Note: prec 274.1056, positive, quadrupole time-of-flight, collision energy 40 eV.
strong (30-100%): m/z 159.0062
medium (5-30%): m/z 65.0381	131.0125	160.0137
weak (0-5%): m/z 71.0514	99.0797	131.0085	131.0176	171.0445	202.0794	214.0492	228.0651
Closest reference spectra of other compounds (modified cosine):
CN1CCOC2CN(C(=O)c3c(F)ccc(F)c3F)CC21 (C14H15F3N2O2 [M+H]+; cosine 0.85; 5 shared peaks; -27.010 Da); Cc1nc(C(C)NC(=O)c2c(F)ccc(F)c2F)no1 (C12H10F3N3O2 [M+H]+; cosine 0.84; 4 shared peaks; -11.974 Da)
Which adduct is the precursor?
[M+H-H2O]+
Give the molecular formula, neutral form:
C13H16F3NO3
Formula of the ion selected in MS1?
C13H15F3NO2+
Key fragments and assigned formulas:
160.0137 C7H3F3O+, 159.0062 C7H2F3O+, 65.0381 C5H5+
Which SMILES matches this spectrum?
COCC(C)(CCO)NC(=O)c1cc(F)c(F)cc1F
